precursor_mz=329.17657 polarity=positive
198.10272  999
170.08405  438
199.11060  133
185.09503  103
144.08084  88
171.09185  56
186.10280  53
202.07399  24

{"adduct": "[M+H]+", "neutral_mass": "328.1688", "formula": "C21H20N4", "fragments": "199.11060 C12H13N3+, 198.10272 C12H12N3+, 185.09503 C11H11N3+, 170.08405 C11H10N2+, 144.08084 C10H10N+", "class": "Indoles and derivatives / Tryptamines and derivatives", "smiles": "c1ccc2c(CCNc3ccc(Nc4ccncc4)cc3)c[nH]c2c1", "name": "Serdemetan", "instrument": "Orbitrap ID-X", "collision_energy": "60% (normalized)"}
